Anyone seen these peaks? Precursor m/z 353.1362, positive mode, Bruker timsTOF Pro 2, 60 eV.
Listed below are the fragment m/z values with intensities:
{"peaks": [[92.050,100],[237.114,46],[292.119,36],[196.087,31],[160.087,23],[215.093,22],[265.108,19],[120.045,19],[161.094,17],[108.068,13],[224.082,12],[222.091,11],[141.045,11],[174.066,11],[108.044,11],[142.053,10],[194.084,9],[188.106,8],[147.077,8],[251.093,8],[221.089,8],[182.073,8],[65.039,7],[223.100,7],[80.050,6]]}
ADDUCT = [M+H]+
FORMULA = C17H16N6O3
SMILES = n1cc(NC(=O)c2cc([N+](=O)[O-])cnc2C)ccc1-n1nc(C)cc1C
